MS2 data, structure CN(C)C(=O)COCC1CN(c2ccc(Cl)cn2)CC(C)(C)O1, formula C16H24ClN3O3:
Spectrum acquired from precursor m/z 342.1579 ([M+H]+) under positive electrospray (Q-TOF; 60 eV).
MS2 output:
ABUNDANT (>30%): [111.9952, 131.0611, 141.0218, 167.0374, 179.0374]
LESS ABUNDANT (5-30%): [76.0187, 86.0605, 114.0106, 129.0219, 145.0762, 152.0202, 153.0219, 159.0921, 165.0223, 166.0304, 195.0687]
CCS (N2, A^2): 177.4
